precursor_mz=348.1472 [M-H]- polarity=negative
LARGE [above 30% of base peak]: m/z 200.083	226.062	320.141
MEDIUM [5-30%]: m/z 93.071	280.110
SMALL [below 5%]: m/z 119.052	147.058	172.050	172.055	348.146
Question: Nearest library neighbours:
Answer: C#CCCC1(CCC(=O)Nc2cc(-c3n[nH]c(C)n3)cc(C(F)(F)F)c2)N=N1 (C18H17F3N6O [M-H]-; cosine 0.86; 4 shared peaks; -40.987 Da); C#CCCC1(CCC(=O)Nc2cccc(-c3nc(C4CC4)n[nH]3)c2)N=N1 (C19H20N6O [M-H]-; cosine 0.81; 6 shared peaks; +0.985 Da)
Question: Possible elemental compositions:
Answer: C11H21ClFN9O (+0.9 ppm), C16H20FN5O3 (-1.6 ppm), C19H19N5O2 (+1.7 ppm), C8H25ClFN9OS (-8.8 ppm); 55 CHNOPSFCl formulas within 10 ppm
Question: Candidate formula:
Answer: C19H19N5O2
Question: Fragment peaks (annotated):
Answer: 320.141 C19H18N3O2-, 226.062 C12H8N3O2-, 200.083 C11H10N3O-
Question: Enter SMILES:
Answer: C#CCCC1(CCC(=O)Nc2ccc3nc4n(c(=O)c3c2)CCC4)N=N1
Question: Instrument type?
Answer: Bruker timsTOF Pro 2
Question: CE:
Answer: 20 eV
Question: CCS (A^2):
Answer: 191.1
